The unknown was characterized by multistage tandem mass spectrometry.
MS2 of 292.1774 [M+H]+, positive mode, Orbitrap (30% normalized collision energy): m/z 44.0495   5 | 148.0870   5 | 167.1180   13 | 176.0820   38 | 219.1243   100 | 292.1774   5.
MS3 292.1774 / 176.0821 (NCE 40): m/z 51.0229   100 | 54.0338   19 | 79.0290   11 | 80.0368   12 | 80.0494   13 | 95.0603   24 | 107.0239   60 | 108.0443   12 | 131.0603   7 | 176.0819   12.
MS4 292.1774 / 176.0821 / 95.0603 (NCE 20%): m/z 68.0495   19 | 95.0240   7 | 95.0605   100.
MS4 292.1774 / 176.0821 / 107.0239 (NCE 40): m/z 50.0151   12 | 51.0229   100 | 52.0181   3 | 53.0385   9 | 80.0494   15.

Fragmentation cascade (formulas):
C14H22N5O2+, minus C5H12N2O gives C9H10N3O+, minus C4H3NO gives C5H7N2+
C14H22N5O2+, minus C5H12N2O gives C9H10N3O+, minus C4H7N gives C5H3N2O+
Q: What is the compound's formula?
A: C14H21N5O2
Q: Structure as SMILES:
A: CN(C)C(=O)CN1CCC(NC(=O)c2ccnnc2)CC1
